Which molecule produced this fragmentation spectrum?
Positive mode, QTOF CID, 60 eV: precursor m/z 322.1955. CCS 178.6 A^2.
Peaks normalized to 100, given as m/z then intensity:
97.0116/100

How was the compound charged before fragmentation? [M+H]+
Formula: C17H27N3OS
SMILES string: O=C(NC1CCCCC1)N1CCCN(Cc2cccs2)CC1
Proper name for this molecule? N-cyclohexyl-4-[(thiophen-2-yl)methyl]-1,4-diazepane-1-carboxamide
